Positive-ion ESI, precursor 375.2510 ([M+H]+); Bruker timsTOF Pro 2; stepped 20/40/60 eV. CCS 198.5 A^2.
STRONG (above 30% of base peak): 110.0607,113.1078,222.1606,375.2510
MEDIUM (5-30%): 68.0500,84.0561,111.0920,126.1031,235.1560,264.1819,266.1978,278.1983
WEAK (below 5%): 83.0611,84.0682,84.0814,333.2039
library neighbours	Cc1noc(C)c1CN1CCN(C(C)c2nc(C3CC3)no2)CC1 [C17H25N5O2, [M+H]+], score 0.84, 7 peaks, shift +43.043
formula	C19H30N6O2
fragments	222.1606 C12H20N3O+, 113.1078 C6H13N2+, 110.0607 C6H8NO+
name	2-{4-[(3,5-dimethyl-1,2-oxazol-4-yl)methyl]piperazin-1-yl}-N-[1-(propan-2-yl)-1H-pyrazol-5-yl]propanamide
smiles	Cc1noc(C)c1CN1CCN(C(C)C(=O)Nc2ccnn2C(C)C)CC1
